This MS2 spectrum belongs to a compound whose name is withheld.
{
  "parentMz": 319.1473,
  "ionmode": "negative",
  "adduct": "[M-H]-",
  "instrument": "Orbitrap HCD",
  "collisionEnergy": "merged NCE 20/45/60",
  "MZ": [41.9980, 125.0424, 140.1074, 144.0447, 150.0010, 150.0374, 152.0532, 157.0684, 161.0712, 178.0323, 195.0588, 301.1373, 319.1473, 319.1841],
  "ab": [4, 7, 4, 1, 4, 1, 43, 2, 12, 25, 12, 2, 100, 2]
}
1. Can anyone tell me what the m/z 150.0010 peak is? C7H4NOS-
2. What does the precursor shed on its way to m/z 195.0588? C8H12O
3. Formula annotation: C17H24N2O2S
4. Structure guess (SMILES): NC(=O)c1c(NC(=O)CCC2CCCC2)sc2c1CCCC2
